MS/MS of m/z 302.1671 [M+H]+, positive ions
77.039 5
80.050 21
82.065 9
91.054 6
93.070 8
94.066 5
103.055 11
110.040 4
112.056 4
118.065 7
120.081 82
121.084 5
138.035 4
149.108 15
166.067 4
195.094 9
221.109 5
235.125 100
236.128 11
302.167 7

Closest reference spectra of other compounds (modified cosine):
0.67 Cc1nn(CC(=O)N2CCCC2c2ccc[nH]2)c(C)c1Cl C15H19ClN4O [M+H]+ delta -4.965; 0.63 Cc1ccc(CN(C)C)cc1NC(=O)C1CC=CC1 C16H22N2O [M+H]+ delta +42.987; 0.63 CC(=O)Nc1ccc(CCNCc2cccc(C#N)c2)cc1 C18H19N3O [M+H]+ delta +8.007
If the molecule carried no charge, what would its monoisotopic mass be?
301.1590
Possible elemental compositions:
C19H24ClN (+0.3 ppm), C17H20FN3O (+2.6 ppm), C7H21F2N9S (-3.5 ppm); 20 CHNOPSFCl formulas within 10 ppm
What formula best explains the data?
C17H20FN3O
Interpret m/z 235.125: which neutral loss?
C4H5N
Which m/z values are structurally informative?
77.039 = phenyl
Suggested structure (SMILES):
O=C(CCN1CCCC1c1ccc[nH]1)Nc1ccccc1F
Which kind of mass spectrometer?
Bruker timsTOF Pro 2
CE:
stepped 20/40/60 eV
CCS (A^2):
170.8
